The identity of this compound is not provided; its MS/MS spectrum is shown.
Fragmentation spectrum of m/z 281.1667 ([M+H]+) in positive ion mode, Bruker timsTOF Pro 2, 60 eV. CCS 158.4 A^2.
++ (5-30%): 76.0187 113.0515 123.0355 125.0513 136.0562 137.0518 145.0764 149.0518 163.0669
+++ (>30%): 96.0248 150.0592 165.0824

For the [M+H]+ case the neutral comes to 281.1667 - 1.0073 = 280.1594 Da.
Candidates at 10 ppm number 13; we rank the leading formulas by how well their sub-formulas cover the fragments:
C15H21FN2O2 +2.6 ppm, 100%
C10H24N4O3S +9.0 ppm, 87%
C16H25O2P +0.7 ppm, 56%
C10H24N4O3S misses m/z 113.0515; C15H21FN2O2 gets it as C5H6FN2+.
Best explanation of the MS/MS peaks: C15H21FN2O2 (+2.6 ppm, RDBE 6).
Fragment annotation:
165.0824 C9H10FN2+, loss of C6H12O2
163.0669 C9H8FN2+, loss of C6H14O2
150.0592 C8H7FN2+, loss of C7H15O2
149.0518 C8H6FN2+, loss of C7H16O2
125.0513 C6H6FN2+, loss of C9H16O2
123.0355 C6H4FN2+, loss of C9H18O2
113.0515 C5H6FN2+, loss of C10H16O2
96.0248 C5H3FN+, loss of C10H19NO2
76.0187 C5H2N+, loss of C10H20FNO2
Fragment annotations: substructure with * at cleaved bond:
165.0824 *C1CCCN1c1ncccc1F
163.0669 *C1CCCN1c1ncccc1F
150.0592 *CCCN(*)c1ncccc1F
149.0518 *CCCN(*)c1ncccc1F
Our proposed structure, C1(C2CCCN2c2ncccc2F)COCCC1(C)O, matches the formula C15H21FN2O2.
